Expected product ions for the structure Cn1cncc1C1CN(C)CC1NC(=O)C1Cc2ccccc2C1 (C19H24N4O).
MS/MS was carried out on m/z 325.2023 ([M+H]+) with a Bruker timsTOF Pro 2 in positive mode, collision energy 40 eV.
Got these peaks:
109.0764 ... 0.465 C6H9N2+ / 117.0703 ... 0.967 C9H9+ / 121.0762 ... 0.468 C7H9N2+ / 123.0919 ... 0.443 C7H11N2+ / 124.0876 ... 0.406 C6H10N3+ / 133.0764 ... 0.237 C8H9N2+ / 162.1031 ... 0.530 C9H12N3+ / 164.1185 ... 0.677 C9H14N3+ / 181.1455 ... 1.000 C9H17N4+ / 268.1449 ... 0.836 C16H18N3O+ / 282.1598 ... 0.350 C17H20N3O+ / 325.2029 ... 0.330 C19H25N4O+
CCS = 181.5
